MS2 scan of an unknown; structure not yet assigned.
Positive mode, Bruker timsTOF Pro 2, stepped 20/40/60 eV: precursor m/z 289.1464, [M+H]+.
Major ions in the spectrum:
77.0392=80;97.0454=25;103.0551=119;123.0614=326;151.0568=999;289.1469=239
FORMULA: C15H17FN4O
SMILES: Cc1cc(C(=O)N2CCC(c3nnc[nH]3)C2)cc(C)c1F
NAME: 3-[1-(4-fluoro-3,5-dimethylbenzoyl)pyrrolidin-3-yl]-4H-1,2,4-triazole
